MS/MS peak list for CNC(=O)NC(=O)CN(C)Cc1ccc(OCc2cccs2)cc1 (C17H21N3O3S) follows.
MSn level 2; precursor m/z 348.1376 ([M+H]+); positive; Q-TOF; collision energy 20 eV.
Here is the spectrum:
97.011 100 C5H5S+
99.006 5
203.053 7 C12H11OS+
211.053 2
CCS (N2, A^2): 174.1
